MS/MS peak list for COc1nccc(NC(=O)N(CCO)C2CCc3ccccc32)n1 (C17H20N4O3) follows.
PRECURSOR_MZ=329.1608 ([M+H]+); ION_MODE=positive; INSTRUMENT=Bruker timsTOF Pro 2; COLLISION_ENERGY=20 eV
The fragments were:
strong (>30%): 126.067 [C5H8N3O+] 329.161 [C17H21N4O3+]
medium (5-30%): 117.070 [C9H9+] 152.046 [C6H6N3O2+] 213.099 [C8H13N4O3+] 242.129
weak (<5%): 178.123 [C11H16NO+]
